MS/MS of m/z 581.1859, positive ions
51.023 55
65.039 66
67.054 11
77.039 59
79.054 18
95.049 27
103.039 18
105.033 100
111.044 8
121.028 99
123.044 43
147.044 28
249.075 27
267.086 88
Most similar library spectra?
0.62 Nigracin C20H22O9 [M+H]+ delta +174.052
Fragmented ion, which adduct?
[M+H]+
Neutral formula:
C27H32O14
Assigned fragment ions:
267.086 C13H15O6+, 121.028 C7H5O2+, 105.033 C7H5O+, 77.039 C6H5+, 65.039 C5H5+
Determine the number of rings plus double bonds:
12
Chemical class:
Organic oxygen compounds > Organooxygen compounds > Carbohydrates and carbohydrate conjugates
What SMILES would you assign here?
O=C(OCC1OC(Oc2ccc(O)cc2COC(=O)C2(O)C(O)CCC(O)C2O)C(O)C(O)C1O)c1ccccc1
Instrument:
Orbitrap ID-X, MSn scans merged into one pseudo-MS2
Which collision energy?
NCE 20/30/40/60 merged
